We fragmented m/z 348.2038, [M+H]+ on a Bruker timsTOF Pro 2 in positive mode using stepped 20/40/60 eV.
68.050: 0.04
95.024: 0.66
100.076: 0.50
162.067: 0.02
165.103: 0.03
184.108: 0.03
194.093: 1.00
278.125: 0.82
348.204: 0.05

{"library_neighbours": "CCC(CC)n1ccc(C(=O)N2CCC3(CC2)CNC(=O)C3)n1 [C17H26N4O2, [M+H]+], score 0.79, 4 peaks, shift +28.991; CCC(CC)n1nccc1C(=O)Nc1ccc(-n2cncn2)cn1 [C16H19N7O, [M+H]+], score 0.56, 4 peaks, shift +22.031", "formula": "C17H25N5O3", "smiles": "CCC(CC)n1nccc1C(=O)N1CC(OC)CC1c1nc(C)no1"}
